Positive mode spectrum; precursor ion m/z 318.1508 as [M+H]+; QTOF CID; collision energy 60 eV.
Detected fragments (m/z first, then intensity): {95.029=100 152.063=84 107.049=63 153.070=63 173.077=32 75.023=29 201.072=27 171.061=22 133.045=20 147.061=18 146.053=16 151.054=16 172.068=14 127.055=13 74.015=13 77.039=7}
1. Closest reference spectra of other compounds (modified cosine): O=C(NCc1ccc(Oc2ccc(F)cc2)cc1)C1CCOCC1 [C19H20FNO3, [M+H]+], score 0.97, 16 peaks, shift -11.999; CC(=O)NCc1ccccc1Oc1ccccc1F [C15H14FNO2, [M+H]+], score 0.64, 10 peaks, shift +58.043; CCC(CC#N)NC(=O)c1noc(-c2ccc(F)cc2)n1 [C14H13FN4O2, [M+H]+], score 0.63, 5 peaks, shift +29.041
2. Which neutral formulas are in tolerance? C11H20FN7OS (+0.4 ppm), C15H21F2NO4 (-1.1 ppm), C18H20FNO3 (+2.5 ppm), C8H21F2N7O2S (-3.2 ppm); 37 CHNOPSFCl formulas within 10 ppm
3. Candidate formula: C18H20FNO3
4. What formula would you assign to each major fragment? 201.072 C13H10FO+, 173.077 C12H10F+, 171.061 C12H8F+, 153.070 C12H9+, 151.054 C12H7+, 107.049 C7H7O+, 95.029 C6H4F+, 75.023 C6H3+
5. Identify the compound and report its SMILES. C(C)(O)CCC(=O)NCc1ccc(Oc2ccc(F)cc2)cc1
